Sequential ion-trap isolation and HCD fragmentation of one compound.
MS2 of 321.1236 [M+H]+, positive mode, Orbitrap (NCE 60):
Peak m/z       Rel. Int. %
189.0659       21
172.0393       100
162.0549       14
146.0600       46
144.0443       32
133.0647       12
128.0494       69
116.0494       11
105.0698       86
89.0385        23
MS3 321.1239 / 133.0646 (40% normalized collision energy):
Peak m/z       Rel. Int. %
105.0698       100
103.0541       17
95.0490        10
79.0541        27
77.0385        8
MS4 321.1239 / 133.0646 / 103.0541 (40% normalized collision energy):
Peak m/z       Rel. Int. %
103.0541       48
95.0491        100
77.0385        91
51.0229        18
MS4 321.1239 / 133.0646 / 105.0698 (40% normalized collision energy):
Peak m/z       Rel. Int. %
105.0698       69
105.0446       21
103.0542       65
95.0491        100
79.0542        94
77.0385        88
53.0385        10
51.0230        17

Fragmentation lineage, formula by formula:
C19H17N2O3+, minus C10H8N2O2 gives C9H9O+, minus CH2O gives C8H7+
C19H17N2O3+, minus C10H8N2O2 gives C9H9O+, minus CO gives C8H9+
What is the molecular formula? C19H16N2O3. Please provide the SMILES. CC1Oc2ccccc2C1NC(=O)c1c[nH]c(=O)c2ccccc12.
